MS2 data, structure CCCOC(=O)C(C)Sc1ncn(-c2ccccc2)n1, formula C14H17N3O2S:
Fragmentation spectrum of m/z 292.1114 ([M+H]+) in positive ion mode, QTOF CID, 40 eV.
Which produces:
(109.0114; 5)
(119.0609; 11)
(146.0718; 8) = C8H8N3+
(176.0281; 23) = C8H6N3S+
(177.0384; 9)
(178.0439; 34) = C8H8N3S+
(204.0594; 100) = C10H10N3S+
(232.0547; 6) = C11H10N3OS+
CCS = 167.6
